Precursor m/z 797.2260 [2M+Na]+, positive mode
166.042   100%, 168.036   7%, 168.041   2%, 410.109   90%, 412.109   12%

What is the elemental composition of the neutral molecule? C18H21N5OS2
Interpreted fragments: 166.042 C5H9N3NaS+
Which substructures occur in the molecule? urea, benzene ring, thiazole
Proposed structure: Cc1cccc(Cc2sc(NC(=O)N(C)Cc3nnc(C)s3)nc2C)c1
Which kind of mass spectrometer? Bruker timsTOF Pro 2
Collision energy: stepped 20/40/60 eV
Collision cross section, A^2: 263.7
